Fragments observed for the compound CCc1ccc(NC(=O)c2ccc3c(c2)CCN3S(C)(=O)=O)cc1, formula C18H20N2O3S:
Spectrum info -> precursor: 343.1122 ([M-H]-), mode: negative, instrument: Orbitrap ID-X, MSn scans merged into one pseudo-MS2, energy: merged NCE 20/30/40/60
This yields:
41.9984 ; intensité 0.04
115.0428 ; intensité 0.04
116.0506 ; intensité 1.00
120.0819 ; intensité 0.03
132.0454 ; intensité 0.02
133.0533 ; intensité 0.04
181.0202 ; intensité 0.06
196.0436 ; intensité 0.11
237.1158 ; intensité 0.09
263.1188 ; intensité 0.85
264.1266 ; intensité 0.80
343.1121 ; intensité 0.07
